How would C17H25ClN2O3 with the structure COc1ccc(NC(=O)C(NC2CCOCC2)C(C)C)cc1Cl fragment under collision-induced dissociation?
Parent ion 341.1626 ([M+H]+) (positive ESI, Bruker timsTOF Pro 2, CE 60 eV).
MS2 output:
intense (> 30 %): m/z 67.055, 72.081, 112.112
moderate (5–30 %): m/z 65.039, 70.066, 84.081, 85.065, 86.097, 106.030, 108.045, 123.068, 151.063, 155.014, 156.021, 156.139, 170.037
faint (≤ 5 %): m/z 83.051, 126.127, 127.018
CCS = 189.8
